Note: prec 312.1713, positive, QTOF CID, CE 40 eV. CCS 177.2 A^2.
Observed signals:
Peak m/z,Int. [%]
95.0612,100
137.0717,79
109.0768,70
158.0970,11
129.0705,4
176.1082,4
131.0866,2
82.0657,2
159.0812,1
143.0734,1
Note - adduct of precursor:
[M+H]+
Neutral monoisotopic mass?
311.1634
Calculated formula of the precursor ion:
C18H22N3O2+
For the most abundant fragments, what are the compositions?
158.0970 C11H12N+; 137.0717 C7H9N2O+; 129.0705 C10H9+; 109.0768 C6H9N2+; 95.0612 C5H7N2+
Deduce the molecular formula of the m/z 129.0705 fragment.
C10H9+
Precursor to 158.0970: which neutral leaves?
C7H10N2O2
Formula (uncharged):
C18H21N3O2
Rings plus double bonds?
10
Groups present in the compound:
amide; benzene ring; pyrrolidine; pyrazole
Deduced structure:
c1(CCC(=O)N2CCC3(C2)OCc2ccccc23)ccn(C)n1
